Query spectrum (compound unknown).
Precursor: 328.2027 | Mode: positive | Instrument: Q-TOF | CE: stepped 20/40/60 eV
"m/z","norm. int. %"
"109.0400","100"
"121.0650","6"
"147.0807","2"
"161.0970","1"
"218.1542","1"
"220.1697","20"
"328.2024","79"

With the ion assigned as [M+H]+, the free molecule has mass 328.2027 - 1.0073 = 327.1954.
Filtering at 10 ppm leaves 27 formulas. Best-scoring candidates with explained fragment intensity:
C12H25N9S +0.2 ppm, 100%
C13H31Cl2N5 -0.7 ppm, 100%
C19H25N3O2 +2.3 ppm, 100%
C14H26ClN7 +4.9 ppm, 100%
Explained-intensity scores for C19H25N3O2 and C12H25N9S are indistinguishable; the molecular formula is C19H25N3O2 (+2.3 ppm, RDBE 9).
Fragment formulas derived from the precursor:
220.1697 C14H22NO+, loss of C5H4N2O
121.0650 C8H9O+, loss of C11H17N3O; methoxybenzyl
109.0400 C5H5N2O+, loss of C14H21NO
Substructure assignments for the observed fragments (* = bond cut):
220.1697 *N1CCC(CCc2ccc(OC)cc2)CC1
121.0650 *Cc1ccc(OC)cc1
109.0400 *C(=O)c1cc(C)n[nH]1
The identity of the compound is COc1ccc(CCC2CCN(C(=O)c3cc(C)n[nH]3)CC2)cc1, formula C19H25N3O2.
